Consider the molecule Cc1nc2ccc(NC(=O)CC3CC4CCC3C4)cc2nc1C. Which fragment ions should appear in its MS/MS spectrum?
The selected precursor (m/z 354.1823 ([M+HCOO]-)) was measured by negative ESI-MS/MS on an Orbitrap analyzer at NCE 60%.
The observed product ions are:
high, 30-100%: 44.9977 / 172.0874 / 308.1762
low, 0-5%: 109.0284
